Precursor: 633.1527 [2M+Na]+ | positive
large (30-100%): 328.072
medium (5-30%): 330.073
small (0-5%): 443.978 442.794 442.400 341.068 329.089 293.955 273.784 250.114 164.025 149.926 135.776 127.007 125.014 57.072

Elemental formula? C16H16ClNO3. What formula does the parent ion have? C32H32Cl2N2NaO6+. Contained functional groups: amide; alcohol; benzene ring; aryl chloride. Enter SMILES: O=C(NCCO)c1ccc(OCc2cccc(Cl)c2)cc1. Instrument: Bruker timsTOF Pro 2. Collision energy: 60 eV. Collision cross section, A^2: 228.5.
